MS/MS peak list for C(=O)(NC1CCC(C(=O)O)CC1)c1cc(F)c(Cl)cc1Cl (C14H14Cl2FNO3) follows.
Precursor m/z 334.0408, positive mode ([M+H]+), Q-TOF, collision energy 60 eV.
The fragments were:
- moderate (5-30%): 77.039 [C6H5+] 190.958
- major (above 30% of base peak): 79.054 [C6H7+] 81.070 [C6H9+] 162.952 [C6H2Cl2F+] 190.947 [C7H2Cl2FO+]
CCS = 168.4
